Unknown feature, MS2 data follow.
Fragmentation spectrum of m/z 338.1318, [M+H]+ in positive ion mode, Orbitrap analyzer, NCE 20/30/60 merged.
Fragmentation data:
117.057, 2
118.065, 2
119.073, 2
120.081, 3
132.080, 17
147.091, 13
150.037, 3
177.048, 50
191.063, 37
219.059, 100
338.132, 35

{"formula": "C19H19N3OS", "smiles": "[nH]1c(SCC(=O)N2CCc3ccccc32)nc2cc(C)c(C)cc12"}
